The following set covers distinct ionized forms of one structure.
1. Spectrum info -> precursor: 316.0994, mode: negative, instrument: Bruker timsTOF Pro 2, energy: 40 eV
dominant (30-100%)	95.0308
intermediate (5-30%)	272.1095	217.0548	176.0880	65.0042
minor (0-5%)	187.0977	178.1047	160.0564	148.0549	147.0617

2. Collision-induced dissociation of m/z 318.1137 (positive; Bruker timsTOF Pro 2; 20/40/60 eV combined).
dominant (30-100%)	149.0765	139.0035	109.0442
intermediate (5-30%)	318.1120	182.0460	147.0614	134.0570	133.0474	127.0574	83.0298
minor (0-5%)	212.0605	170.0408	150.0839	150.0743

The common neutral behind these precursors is 317.1067 from 316.0994 as [M-H]-, 317.1064 from 318.1137 as [M+H]+.
Question: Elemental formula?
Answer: C17H16FNO4
Question: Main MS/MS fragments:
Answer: from the [M-H]- precursor, 272.1095 C16H15FNO2-; 217.0548 C12H8FNO2-; 176.0880 C11H11FN-; 160.0564 C10H7FN-; 95.0308 C6H4F-
Question: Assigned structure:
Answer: CN(C(=O)c1cc(C(=O)O)co1)C(c1ccc(F)cc1)C1CC1
